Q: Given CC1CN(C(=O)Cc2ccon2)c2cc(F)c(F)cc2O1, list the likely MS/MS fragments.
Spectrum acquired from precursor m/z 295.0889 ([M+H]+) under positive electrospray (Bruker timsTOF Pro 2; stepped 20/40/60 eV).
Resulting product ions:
peak_mz,I (%),Ion
82.029,100,
101.020,2,C5H3F2+
110.024,44,C5H4NO2+
116.031,8,C5H4F2N+
128.033,2,
129.015,3,C6H3F2O+
144.026,7,C6H4F2NO+
145.033,5,C6H5F2NO+
156.026,12,C7H4F2NO+
185.065,2,C9H9F2NO+
186.073,93,C9H10F2NO+
295.090,17,C14H13F2N2O3+
